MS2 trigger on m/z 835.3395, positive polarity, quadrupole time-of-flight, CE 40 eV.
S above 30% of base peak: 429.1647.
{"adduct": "[2M+Na]+", "formula": "C21H22N6O3", "fragments": "429.1647 C21H22N6NaO3+"}
